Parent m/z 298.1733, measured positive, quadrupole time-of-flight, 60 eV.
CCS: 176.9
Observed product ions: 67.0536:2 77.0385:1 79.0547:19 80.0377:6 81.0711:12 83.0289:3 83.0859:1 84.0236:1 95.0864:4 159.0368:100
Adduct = [M+H-H2O]+
Formula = C15H23F2N3O2
Smiles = Cn1nc(C(=O)NCC2(O)CCC(C)(C)CC2)cc1C(F)F
